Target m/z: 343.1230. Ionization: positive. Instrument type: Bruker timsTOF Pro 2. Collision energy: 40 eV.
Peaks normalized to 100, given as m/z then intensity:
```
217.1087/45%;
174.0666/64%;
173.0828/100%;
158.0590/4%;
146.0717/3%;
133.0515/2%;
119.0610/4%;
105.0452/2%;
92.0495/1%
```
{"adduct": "[M+H]+", "formula": "C17H18N4O2S", "groups": "amide, benzene ring, pyrazole", "smiles": "Cn1ncc(C(=O)NCCS(=O)c2ccccc2)c1-n1cccc1"}
